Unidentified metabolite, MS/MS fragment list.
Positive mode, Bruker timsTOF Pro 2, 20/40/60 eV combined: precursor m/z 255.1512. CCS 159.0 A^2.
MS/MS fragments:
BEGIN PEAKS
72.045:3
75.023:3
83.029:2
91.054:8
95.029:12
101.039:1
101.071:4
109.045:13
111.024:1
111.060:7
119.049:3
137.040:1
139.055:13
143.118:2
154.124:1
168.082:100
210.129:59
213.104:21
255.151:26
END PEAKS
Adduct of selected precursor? [M+H]+
Neutral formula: C13H19FN2O2
Identity: 2-{[2-(4-fluorophenoxy)ethyl](propan-2-yl)amino}acetamide
Resolved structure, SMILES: CC(C)N(CCOc1ccc(F)cc1)CC(N)=O
